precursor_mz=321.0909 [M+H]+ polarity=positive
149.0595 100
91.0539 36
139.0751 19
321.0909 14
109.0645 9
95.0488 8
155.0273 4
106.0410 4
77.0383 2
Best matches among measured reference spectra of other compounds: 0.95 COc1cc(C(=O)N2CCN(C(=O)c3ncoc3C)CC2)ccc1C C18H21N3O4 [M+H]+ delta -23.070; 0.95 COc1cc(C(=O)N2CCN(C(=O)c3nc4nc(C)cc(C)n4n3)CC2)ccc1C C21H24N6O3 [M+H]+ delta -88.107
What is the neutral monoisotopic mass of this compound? 320.0831
Possible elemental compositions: C23H12O2 (-0.3 ppm), C15H16N2O4S (+1.7 ppm), C9H17N6O3PS (+4.9 ppm); 42 CHNOPSFCl formulas within 5 ppm
Chemical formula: C15H16N2O4S
Which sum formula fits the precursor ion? C15H17N2O4S+
Any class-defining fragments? 77.0383 = phenyl
In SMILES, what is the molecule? c1(C)ccc(C(=O)NCc2nc(C)c(C(=O)O)s2)cc1OC
Instrument: Orbitrap ID-X
Which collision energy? merged NCE 15/20/30/60
